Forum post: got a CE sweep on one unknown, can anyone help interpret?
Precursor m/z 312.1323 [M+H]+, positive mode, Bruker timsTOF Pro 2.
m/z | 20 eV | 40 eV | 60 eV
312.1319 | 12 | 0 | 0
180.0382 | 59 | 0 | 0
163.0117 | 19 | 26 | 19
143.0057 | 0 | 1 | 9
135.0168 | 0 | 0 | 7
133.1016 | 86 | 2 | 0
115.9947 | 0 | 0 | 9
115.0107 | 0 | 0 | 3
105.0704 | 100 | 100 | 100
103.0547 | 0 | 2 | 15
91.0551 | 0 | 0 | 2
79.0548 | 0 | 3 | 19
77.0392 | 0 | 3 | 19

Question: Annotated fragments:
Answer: 180.0382 C5H5F3N3O+; 163.0117 C5H2F3N2O+; 133.1016 C10H13+; 105.0704 C8H9+; 103.0547 C8H7+
Question: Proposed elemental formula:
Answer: C15H16F3N3O
Question: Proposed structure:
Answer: Cc1ccccc1CC(C)NC(=O)c1nc[nH]c1C(F)(F)F
